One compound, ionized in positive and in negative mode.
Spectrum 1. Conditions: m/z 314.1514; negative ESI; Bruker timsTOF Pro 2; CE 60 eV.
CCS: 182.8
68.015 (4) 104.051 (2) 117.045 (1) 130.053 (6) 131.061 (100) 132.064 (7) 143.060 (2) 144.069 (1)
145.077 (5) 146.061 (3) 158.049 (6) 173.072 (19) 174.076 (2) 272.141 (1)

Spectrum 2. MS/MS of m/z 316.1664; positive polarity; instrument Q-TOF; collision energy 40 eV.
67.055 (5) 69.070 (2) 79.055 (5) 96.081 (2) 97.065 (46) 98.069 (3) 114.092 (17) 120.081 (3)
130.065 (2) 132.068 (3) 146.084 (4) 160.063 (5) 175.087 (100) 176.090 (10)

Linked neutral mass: 315.1587 from 314.1514 as [M-H]-, 315.1591 from 316.1664 as [M+H]+
FORMULA	C17H21N3O3
FRAGMENTS	from the [M-H]- precursor, 173.072 C10H9N2O-, 158.049 C9H6N2O-, 145.077 C9H9N2-, 131.061 C8H7N2-, 68.015 C3H2NO-
SMILES	Cc1ccc(NC(=O)C(N)C2CCOCC2)cc1-c1ncco1
